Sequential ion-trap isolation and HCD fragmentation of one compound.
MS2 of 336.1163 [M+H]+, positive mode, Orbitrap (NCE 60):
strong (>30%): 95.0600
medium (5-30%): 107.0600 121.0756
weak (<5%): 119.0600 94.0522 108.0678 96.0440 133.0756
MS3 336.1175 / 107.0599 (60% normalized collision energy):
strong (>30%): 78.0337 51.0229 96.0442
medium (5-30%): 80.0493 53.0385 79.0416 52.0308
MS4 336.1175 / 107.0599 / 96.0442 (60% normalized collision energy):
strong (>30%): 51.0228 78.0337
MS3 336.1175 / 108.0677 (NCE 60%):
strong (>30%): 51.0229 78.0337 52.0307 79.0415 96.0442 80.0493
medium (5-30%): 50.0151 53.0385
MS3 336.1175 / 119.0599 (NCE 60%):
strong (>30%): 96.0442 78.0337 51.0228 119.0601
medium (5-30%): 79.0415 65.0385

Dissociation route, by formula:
C16H19FN3O2S+, minus C10H12FNO2S gives C6H7N2+
C16H19FN3O2S+, minus C10H11FNO2S gives C6H8N2+
C16H19FN3O2S+, minus C9H12FNO2S gives C7H7N2+
Question: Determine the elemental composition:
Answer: C16H18FN3O2S
Question: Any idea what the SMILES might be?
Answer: n1ccccc1N1CCN(S(=O)(=O)c2ccc(F)c(C)c2)CC1
Question: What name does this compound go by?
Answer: 1-(4-Fluoro-3-methyl-benzenesulfonyl)-4-pyridin-2-yl-piperazine
